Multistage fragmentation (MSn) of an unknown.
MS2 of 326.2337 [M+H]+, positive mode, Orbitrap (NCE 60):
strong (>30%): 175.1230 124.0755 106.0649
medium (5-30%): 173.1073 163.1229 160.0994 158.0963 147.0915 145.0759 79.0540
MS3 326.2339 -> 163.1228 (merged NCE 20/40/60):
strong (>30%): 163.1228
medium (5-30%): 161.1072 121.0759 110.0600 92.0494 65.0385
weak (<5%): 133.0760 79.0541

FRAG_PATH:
C19H28N5+ -(C9H13N3)-> C10H15N2+
{"formula": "C19H27N5", "name": "4-tert-butyl-N-{[6-methyl-2-(pyrrolidin-1-yl)pyridin-3-yl]methyl}pyrimidin-2-amine", "smiles": "Cc1ccc(CNc2nccc(C(C)(C)C)n2)c(N2CCCC2)n1"}
